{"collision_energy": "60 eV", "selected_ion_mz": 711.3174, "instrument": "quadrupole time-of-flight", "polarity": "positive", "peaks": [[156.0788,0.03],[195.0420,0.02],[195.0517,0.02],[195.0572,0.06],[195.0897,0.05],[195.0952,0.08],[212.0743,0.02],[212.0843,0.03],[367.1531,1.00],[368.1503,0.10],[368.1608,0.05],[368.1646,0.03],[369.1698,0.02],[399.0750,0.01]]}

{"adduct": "[2M+Na]+", "neutral_mass": "344.1637", "precursor_ion": "C42H40N8NaO2+", "fragments": "367.1531 C21H20N4NaO+; 195.0897 C11H12N2Na+", "formula": "C21H20N4O", "rdbe": "14", "groups": "amide; benzene ring; pyridine; imidazole", "smiles": "Cc1cccn2cc(CC(=O)NCCc3cccc4cccnc34)nc12"}
